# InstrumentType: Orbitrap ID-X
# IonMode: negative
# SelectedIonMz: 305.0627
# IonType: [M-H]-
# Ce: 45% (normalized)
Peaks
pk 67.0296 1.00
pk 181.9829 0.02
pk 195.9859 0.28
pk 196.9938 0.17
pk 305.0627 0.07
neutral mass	306.0706
precursor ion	C14H14ClN4S-
fragments	196.9938 C8H6ClN2S-; 195.9859 C8H5ClN2S-; 67.0296 C3H3N2-
formula	C14H15ClN4S
rdbe	9
groups	benzene ring, imidazole, thiazole, aryl chloride
smiles	Cc1cc(Cl)cc2sc(NCCCn3ccnc3)nc12
